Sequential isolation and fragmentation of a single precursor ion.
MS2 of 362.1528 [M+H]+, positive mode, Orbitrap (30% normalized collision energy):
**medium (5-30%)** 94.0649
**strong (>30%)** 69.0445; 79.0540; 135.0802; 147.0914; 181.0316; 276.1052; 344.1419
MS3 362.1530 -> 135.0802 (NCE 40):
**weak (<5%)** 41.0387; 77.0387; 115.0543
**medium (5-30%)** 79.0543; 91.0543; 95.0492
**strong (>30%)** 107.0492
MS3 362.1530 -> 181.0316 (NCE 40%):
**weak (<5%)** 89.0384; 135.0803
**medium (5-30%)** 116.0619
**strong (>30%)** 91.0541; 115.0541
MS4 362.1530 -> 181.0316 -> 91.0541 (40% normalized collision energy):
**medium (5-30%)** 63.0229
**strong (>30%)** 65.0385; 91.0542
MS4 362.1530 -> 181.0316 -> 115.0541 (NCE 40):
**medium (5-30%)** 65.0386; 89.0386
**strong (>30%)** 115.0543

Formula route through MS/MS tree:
C18H24N3O3S+ -(C9H15N3O)-> C9H9O2S+ -(C2H2O2S)-> C7H7+
C18H24N3O3S+ -(C9H15N3O)-> C9H9O2S+ -(H2O2S)-> C9H7+
{"formula": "C18H23N3O3S", "smiles": "O=S(=O)(NC1CC(Cn2cccn2)CC1O)c1cccc(C2CC2)c1"}
